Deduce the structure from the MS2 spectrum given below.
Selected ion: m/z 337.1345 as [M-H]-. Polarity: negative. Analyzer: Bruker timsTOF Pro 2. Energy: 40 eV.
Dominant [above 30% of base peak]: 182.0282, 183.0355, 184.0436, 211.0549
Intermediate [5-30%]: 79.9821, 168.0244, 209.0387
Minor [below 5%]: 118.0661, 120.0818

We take [M-H]-, so the intact neutral weighs 337.1345 + 1.0073 = 338.1418 Da.
With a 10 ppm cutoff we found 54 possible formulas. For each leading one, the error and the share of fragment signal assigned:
C15H22N4O3S +1.5 ppm, 100%
C12H23FN4O4S -1.9 ppm, 97%
C9H23N8O2PS +4.6 ppm, 100%
Equal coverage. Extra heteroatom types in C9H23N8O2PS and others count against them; C15H22N4O3S stands (+1.5 ppm, RDBE 7).
Interpretation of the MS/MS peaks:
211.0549 C9H11N2O2S-, loss of C6H10N2O
184.0436 C8H10NO2S-, loss of C7H11N3O
182.0282 C8H8NO2S-, loss of C7H13N3O
120.0818 C8H10N-, loss of C7H11N3O3S
79.9821 H2NO2S-, loss of C15H19N3O
Hence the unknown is CC(NCc1nc(C(C)(C)C)no1)c1cccc(S(N)(=O)=O)c1, corresponding to C15H22N4O3S.
